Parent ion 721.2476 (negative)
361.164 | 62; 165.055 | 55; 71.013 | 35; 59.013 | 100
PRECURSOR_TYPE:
[M+Cl]-
Calc. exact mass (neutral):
686.2786
Anyone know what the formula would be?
C32H46O16
Which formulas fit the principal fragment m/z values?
71.013 C3H3O2-; 59.013 C2H3O2-
Can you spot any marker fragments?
59.013 = acetate or sugar cross-ring ion
Chemotaxonomic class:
Lignan glycosides
Assigned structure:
COc1cc(CC(COC2OC(CO)C(O)C(O)C2O)C(COC2OC(CO)C(O)C(O)C2O)Cc2ccc(O)c(OC)c2)ccc1O
So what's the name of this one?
Secoisolariciresinol diglucoside
Most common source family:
Linaceae
Instrument:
Orbitrap ID-X
Energy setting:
NCE 60
